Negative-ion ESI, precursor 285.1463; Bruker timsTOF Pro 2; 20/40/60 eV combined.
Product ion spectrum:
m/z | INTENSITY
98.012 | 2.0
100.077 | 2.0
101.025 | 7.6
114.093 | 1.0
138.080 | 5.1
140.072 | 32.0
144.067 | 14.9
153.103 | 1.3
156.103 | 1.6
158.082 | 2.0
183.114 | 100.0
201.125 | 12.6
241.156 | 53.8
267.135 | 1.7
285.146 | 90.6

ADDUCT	[M-H]-
NEUTRAL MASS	286.1529
PRECURSOR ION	C13H21N2O5-
FRAGMENTS	241.156 C12H21N2O3-, 183.114 C9H15N2O2-, 140.072 C7H10NO2-
NEUTRAL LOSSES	CO2 (carbon dioxide) to 241.156
FORMULA	C13H22N2O5
RDBE	4
GROUPS	carboxylic acid; amide; morpholine
SMILES	CC(C)(C)C(=O)NCC(=O)N1CCOCC1CC(=O)O
